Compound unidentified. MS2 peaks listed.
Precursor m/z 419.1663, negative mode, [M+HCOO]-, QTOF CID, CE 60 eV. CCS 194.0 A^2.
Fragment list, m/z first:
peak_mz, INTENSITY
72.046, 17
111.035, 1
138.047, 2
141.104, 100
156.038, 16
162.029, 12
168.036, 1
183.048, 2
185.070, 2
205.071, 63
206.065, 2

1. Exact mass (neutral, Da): 374.1678
2. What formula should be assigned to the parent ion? C16H22F3N6O4-
3. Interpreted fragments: 205.071 C7H8F3N4-, 162.029 C5H3F3N3-, 156.038 C6H4F2N3-, 141.104 C7H13N2O-, 72.046 C3H6NO-
4. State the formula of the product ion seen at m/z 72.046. C3H6NO-
5. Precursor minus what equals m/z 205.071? C9H14N2O4
6. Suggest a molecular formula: C15H21F3N6O2
7. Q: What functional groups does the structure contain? amide; aniline nitrogen; urea; piperidine; pyrimidine; trifluoromethyl
8. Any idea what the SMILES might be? C1CC(C(=O)NC)CN(C(=O)NCCNc2nccc(C(F)(F)F)n2)C1
